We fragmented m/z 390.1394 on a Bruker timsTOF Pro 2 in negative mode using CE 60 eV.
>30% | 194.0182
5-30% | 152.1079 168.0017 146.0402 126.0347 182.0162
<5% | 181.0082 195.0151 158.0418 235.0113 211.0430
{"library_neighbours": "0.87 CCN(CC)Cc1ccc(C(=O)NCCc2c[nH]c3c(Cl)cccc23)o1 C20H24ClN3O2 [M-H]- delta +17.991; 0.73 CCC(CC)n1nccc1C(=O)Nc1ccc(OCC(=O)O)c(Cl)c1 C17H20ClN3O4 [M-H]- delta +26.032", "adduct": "[M-H]-", "formula": "C20H23ClFN3O2", "fragments": "194.0182 C10H6ClFN-, 168.0017 C8H4ClFN-, 152.1079 C9H14NO-, 146.0402 C9H5FN-, 126.0347 C9H4N-", "groups": "amide; tertiary amine; benzene ring; indole; furan; aryl fluoride; aryl chloride", "smiles": "CCN(CC)Cc1ccc(C(=O)NCCc2c[nH]c3cc(F)c(Cl)cc23)o1"}
